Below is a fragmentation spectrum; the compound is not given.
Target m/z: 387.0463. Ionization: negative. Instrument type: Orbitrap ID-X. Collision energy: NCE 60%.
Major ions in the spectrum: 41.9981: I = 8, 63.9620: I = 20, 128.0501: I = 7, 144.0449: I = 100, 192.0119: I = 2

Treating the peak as [M-H]- leaves a neutral of 387.0463 + 1.0073 = 388.0536 Da.
Accurate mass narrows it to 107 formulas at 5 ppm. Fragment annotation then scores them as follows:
C11H13FN8O3S2 -0.1 ppm, 100%
C13H16F4N2O3S2 -0.7 ppm, 100%
C15H14F2N2O6S -1.3 ppm, 100%
C12H17N6O3PS2 -1.4 ppm, 100%
C18H16N2O4S2 -4.1 ppm, 100%
Fragment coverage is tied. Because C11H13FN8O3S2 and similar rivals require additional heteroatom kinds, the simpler C18H16N2O4S2 is chosen (-4.1 ppm; RDBE 12).
With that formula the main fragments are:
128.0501 C9H6N-, loss of C9H9NO4S2
63.9620 O2S-, loss of C18H15N2O2S
41.9981 CNO-, loss of C17H15NO3S2; cyanate
Cleavage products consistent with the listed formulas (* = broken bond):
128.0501 *c1cccc2ncccc12
Annotation: c1ccc(S(=O)(=O)NC(=O)c2cccc(C[S+](C)[O-])c2)c2cccnc12, C18H16N2O4S2
Heads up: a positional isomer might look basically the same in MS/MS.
